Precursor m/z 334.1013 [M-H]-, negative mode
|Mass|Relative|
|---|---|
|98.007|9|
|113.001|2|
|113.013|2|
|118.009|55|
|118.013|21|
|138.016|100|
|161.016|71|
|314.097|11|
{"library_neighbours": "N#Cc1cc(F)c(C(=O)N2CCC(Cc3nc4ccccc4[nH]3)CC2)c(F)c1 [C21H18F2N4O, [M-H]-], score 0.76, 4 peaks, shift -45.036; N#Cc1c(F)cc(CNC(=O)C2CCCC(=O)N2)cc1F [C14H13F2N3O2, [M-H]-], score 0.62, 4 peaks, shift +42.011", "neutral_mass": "335.1081", "candidate_formulas": "C16H15F2N3O3 (+1.3 ppm), C8H19F2N5O5S (+3.2 ppm), C11H16ClF2N7O (+3.8 ppm), C13H22ClN3O3S (+4.6 ppm); 70 CHNOPSFCl formulas within 10 ppm", "formula": "C16H15F2N3O3", "precursor_ion": "C16H14F2N3O3-", "fragments": "314.097 C16H13FN3O3-; 161.016 C8H2FN2O-; 138.016 C7H2F2N-; 118.009 C7HFN-", "neutral_losses": "FH (hydrogen fluoride) to 314.097", "smiles": "N#Cc1cc(F)c(C(=O)N2CC3COCCC3(C(N)=O)C2)c(F)c1", "instrument": "Bruker timsTOF Pro 2", "collision_energy": "40 eV", "ccs": "178.7"}
